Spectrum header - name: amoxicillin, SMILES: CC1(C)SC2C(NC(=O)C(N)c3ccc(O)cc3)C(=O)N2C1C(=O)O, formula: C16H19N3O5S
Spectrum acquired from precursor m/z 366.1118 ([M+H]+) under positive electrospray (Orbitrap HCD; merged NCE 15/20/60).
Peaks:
strong (> 30 %): m/z 160.0429, 114.0371, 114.0009, 208.0433
medium (5–30 %): m/z 134.0601, 86.0057, 70.0651, 207.0770
